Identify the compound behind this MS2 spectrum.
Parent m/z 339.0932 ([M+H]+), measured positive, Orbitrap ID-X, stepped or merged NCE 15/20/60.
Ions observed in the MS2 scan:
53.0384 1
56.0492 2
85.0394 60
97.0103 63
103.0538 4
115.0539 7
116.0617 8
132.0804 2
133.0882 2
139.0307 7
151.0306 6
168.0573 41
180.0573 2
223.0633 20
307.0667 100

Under [M+H]+, neutral M equals 339.0932 - 1.0073 = 338.0859 Da.
Formula: C16H19ClN2O2S, +1.0 ppm, RDBE 8 (one of 54 candidates at 5 ppm).
Taking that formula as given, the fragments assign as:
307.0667 C15H16ClN2OS+, loss of methanol (CH4O)
223.0633 C11H12ClN2O+, loss of C5H8OS
168.0573 C9H11ClN+, loss of C7H9NO2S
139.0307 C8H8Cl+, loss of C8H12N2O2S
116.0617 C9H8+, loss of C7H12ClN2O2S
97.0103 C5H5S+, loss of C11H15ClN2O2
85.0394 C3H5N2O+, loss of C13H15ClOS
Assign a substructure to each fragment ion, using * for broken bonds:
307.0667 *C(C)(CNC(=O)NCc1cccs1)c1cccc(Cl)c1
223.0633 *CNC(=O)NCC(*)(C)c1cccc(Cl)c1
168.0573 *NCC(*)(C)c1cccc(Cl)c1
139.0307 *C(*)(C)c1cccc(Cl)c1
The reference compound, COC(C)(CNC(=O)NCc1cccs1)c1cccc(Cl)c1, has the formula C16H19ClN2O2S.
